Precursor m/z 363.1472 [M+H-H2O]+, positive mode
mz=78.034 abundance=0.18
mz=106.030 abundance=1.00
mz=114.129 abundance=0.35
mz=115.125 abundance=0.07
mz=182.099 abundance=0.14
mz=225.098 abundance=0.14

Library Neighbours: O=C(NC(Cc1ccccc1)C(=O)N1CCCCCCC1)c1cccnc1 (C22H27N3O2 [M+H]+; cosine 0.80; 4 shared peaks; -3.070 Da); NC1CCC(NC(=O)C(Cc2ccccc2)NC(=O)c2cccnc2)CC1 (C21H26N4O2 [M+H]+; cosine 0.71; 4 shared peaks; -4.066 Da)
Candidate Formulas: C11H23F3N4O7 (-3.7 ppm), C20H20N4O4 (+5.3 ppm), C14H22F6N2O3 (-7.8 ppm), C14H21N8O3P (+8.1 ppm); 107 CHNOPSFCl formulas within 10 ppm
Formula: C20H20N4O4
Fragments: 106.030 C6H4NO+; 78.034 C5H4N+
Groups: amide; phenol; benzene ring; pyridine; pyrimidine
Smiles: CC1CCN(C(=O)c2ccc3c(=O)n(C)c(=O)n(C)c3n2)c2c(O)cccc21
Instrument: Bruker timsTOF Pro 2
Collision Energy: 40 eV
Ccs: 188.8
